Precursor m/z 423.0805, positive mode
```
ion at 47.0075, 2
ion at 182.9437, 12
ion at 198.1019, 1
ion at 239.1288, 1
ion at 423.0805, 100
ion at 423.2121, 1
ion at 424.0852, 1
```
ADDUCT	[M+H]+
FORMULA	C21H19BrN4O
FRAGMENTS	182.9437 C7H4BrO+
GROUPS	amide; benzene ring; piperazine; aryl bromide
SMILES	c1cc(-c2ccccc2)nnc1N1CCN(C(=O)c2ccc(Br)cc2)CC1
INSTRUMENT	Orbitrap ID-X
COLLISION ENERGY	NCE 20%
